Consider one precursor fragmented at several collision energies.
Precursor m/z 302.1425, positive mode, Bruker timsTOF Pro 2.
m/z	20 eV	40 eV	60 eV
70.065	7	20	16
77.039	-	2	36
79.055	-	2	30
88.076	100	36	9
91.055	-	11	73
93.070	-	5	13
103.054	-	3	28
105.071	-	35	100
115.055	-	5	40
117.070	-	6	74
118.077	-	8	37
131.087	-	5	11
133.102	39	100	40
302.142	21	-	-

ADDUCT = [M+H]+
FRAGMENTS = 133.102 C10H13+, 131.087 C10H11+, 118.077 C9H10+, 117.070 C9H9+, 115.055 C9H7+, 88.076 C4H10NO+, 77.039 C6H5+, 70.065 C4H8N+
FORMULA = C14H23NO4S
SMILES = Cc1cc(C)c(C)c(S(=O)(=O)N(CCO)CCO)c1C
NAME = N,N-bis(2-hydroxyethyl)-2,3,5,6-tetramethylbenzene-1-sulfonamide
